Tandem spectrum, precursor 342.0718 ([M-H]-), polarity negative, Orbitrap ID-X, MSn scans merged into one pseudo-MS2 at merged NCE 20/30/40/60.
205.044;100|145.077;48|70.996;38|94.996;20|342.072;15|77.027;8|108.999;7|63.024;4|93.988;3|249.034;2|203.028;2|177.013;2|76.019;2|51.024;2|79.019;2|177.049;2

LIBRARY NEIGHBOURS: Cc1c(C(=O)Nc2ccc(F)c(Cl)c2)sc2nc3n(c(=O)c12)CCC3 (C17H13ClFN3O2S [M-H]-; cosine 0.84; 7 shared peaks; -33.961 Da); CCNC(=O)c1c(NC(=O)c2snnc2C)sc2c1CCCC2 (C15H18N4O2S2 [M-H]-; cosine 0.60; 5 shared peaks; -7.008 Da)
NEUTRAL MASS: 343.0791
FORMULA: C17H14FN3O2S
PRECURSOR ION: C17H13FN3O2S-
FRAGMENTS: 205.044 C10H9N2OS-
SMILES: c1(C)c(C(=O)Nc2ccc(F)cc2)sc2nc3n(c(=O)c12)CCC3
